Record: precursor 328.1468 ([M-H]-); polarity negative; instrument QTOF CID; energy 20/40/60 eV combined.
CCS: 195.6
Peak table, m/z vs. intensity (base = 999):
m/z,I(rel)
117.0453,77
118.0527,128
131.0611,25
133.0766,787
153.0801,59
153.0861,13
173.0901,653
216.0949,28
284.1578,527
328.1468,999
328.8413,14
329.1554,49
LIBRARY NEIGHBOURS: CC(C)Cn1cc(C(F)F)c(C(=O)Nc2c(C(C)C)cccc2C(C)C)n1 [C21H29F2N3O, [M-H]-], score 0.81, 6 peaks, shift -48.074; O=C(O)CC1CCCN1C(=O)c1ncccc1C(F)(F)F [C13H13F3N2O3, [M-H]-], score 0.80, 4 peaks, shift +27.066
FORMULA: C15H21F2N3O3
FRAGMENTS: 284.1578 C14H20F2N3O-, 173.0901 C8H11F2N2-, 133.0766 C8H9N2-
RDBE: 6
SMILES: CC(C)Cn1cc(C(F)F)c(C(=O)N2CCCC(C(=O)O)C2)n1
